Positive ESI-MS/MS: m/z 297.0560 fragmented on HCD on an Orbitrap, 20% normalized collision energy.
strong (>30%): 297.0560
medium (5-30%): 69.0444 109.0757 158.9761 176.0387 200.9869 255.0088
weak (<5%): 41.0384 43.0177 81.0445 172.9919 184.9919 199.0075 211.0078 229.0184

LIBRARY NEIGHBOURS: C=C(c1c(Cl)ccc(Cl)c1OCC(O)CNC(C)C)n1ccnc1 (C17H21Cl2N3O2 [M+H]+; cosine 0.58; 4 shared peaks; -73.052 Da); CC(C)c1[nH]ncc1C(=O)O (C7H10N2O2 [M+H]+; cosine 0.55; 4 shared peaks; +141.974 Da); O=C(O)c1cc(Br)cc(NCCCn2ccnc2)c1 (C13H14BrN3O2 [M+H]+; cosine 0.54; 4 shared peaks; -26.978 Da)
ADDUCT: [M+H]+
NEUTRAL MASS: 296.0483
FORMULA: C14H14Cl2N2O
PRECURSOR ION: C14H15Cl2N2O+
FRAGMENTS: 200.9869 C9H7Cl2O+; 158.9761 C7H5Cl2+; 69.0444 C3H5N2+
RDBE: 8
CLASS: Benzylethers
SMILES: C=CCOC(Cn1ccnc1)c1ccc(Cl)cc1Cl
NAME: Enilconazole
REPORTED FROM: Ganoderma lucidum
